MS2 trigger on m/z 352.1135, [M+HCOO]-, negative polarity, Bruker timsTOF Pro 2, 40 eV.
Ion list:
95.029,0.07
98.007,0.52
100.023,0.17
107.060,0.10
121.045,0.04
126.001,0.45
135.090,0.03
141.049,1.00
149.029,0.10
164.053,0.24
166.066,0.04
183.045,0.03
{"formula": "C15H18FN3OS", "smiles": "Cc1ncc(C(C)NC(=O)NC(C)c2ccc(F)cc2)s1"}
